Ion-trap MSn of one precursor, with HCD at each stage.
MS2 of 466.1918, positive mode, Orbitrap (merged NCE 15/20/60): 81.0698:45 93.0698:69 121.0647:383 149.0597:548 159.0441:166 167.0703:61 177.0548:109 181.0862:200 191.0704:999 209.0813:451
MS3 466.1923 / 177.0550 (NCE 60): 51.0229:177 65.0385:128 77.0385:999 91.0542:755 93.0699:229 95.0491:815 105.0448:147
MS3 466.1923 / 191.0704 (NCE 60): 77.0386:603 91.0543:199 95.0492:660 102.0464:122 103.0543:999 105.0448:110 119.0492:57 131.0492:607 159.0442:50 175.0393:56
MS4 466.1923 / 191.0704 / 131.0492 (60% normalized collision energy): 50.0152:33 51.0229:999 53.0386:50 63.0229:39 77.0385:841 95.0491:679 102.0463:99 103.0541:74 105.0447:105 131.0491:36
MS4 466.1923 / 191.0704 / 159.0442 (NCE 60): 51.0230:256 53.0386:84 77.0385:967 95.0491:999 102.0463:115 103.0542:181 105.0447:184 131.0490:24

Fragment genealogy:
C19H32NO12+, minus C9H23NO9 gives C10H9O3+
C19H32NO12+, minus C8H21NO9 gives C11H11O3+, minus C2H4O2 gives C9H7O+
C19H32NO12+, minus C8H21NO9 gives C11H11O3+, minus CH4O gives C10H7O2+
{"adduct": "[M+NH4]+", "formula": "C19H28O12", "smiles": "COC(=O)C1=COC(OC2OC(CO)C(O)C(O)C2O)C2C1C(O)CC2(C)OC(C)=O", "name": "8-O-Acetyl shanzhiside methyl ester"}
